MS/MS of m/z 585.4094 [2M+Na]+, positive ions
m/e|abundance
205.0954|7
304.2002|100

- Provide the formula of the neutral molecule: C15H27N3O2
- For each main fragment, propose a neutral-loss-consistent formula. 304.2002 C15H27N3NaO2+, 205.0954 C9H14N2NaO2+
- Functional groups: lactam, urea
- Proposed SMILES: C=C(C)CN(CC)C(=O)NC1CC(=O)N(C(C)(C)C)C1
- Which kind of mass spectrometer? Bruker timsTOF Pro 2
- Energy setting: stepped 20/40/60 eV
- Collision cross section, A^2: 241.1
